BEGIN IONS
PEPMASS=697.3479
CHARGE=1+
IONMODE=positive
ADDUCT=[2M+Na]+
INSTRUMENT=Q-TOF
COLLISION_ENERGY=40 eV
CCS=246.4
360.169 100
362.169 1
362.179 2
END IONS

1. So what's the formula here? C20H23N3O2
2. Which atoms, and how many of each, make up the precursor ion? C40H46N6NaO4+
